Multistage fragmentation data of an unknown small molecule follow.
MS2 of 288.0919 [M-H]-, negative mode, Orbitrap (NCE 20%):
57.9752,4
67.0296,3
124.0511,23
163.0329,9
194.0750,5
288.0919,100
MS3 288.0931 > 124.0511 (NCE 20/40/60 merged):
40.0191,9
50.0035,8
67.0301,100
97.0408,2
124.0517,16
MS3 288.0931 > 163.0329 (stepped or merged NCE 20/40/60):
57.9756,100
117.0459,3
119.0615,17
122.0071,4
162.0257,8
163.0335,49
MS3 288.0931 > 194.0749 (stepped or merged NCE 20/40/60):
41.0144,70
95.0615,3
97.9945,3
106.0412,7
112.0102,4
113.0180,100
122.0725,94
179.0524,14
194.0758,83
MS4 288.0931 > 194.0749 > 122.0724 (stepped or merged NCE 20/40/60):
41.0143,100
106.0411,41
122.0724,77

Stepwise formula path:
C13H14N5OS- -(C8H8N2S)-> C5H6N3O-
C13H14N5OS- -(C5H7N3O)-> C8H7N2S-
C13H14N5OS- -(C4H2N2O)-> C9H12N3S- -(C3H4S)-> C6H8N3-
{"formula": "C13H15N5OS", "smiles": "Cc1cn2c(CN(C)C(=O)c3cn[nH]c3)c(C)nc2s1"}
